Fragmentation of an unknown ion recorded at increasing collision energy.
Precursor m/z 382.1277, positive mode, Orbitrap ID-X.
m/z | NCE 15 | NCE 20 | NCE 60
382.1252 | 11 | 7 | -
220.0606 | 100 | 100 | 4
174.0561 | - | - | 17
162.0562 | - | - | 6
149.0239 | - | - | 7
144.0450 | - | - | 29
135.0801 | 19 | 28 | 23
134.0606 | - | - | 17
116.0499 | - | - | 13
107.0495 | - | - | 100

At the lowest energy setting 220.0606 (C11H10NO4+) is the base peak; at the highest, 107.0495 (C7H7O+) is.
Adduct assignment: [M+H]+. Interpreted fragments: 220.0606 C11H10NO4+; 174.0561 C10H8NO2+; 144.0450 C9H6NO+; 135.0801 C9H11O+; 134.0606 C8H8NO+; 116.0499 C8H6N+; 107.0495 C7H7O+. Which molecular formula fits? C21H19NO6. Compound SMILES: COc1cccc2cc(C(=O)Nc3ccc(C(=O)OC(C)C)cc3)c(=O)oc12.
